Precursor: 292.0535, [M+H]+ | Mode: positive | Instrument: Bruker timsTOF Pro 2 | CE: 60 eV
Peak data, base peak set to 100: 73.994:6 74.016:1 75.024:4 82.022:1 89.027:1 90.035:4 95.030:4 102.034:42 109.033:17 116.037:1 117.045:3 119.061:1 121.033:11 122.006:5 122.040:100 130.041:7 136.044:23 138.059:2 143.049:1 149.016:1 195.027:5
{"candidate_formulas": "C8H11ClFN7S (-2.4 ppm), C11H9F4N3S (+3.1 ppm), C17H10NO2P (+4.5 ppm); 50 CHNOPSFCl formulas within 10 ppm", "formula": "C11H9F4N3S", "smiles": "CC(Sc1nnc(-c2ccccc2F)[nH]1)C(F)(F)F", "name": "3-(2-fluorophenyl)-5-[(1,1,1-trifluoropropan-2-yl)sulfanyl]-4H-1,2,4-triazole"}
